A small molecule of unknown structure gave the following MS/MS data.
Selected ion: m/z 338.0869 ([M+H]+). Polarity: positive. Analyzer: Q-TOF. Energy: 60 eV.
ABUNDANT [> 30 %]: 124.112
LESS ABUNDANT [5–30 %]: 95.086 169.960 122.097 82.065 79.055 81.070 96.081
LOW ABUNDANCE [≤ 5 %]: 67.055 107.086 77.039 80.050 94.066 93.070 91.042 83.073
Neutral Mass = 337.0790
Precursor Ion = C15H21BrN3O+
Fragments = 169.960 C6H5BrN+; 124.112 C8H14N+; 122.097 C8H12N+; 96.081 C6H10N+; 95.086 C7H11+; 82.065 C5H8N+; 81.070 C6H9+; 79.055 C6H7+
Formula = C15H20BrN3O
Smiles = O=C(NCc1ncccc1Br)C12CCCCC1NCC2
